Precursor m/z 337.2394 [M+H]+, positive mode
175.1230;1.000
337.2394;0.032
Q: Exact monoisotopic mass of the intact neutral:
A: 336.2314
Q: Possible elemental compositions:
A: C18H29FN4O (-1.2 ppm), C21H28N4 (+2.2 ppm), C17H36O4S (-3.9 ppm), C15H30F2N4O2 (-4.6 ppm); 9 CHNOPSFCl formulas within 5 ppm
Q: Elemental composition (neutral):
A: C21H28N4
Q: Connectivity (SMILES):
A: c1ccc(N2CCN(Cc3cccnc3N3CCCCC3)CC2)cc1
Q: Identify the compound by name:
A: 1-phenyl-4-{[2-(1-piperidinyl)-3-pyridinyl]methyl}piperazine
Q: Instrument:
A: Orbitrap ID-X
Q: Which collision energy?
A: 20% (normalized)
